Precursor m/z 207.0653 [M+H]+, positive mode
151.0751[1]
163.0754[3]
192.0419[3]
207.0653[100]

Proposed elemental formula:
C11H10O4
Which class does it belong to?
Phenylpropanoids and polyketides > Coumarins and derivatives
What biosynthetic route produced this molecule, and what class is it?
Shikimates and Phenylpropanoids / Coumarins
Give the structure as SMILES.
COc1cc(OC)c2ccc(=O)oc2c1
Record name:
citropten
Which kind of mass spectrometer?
Orbitrap ID-X
CE:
20% (normalized)
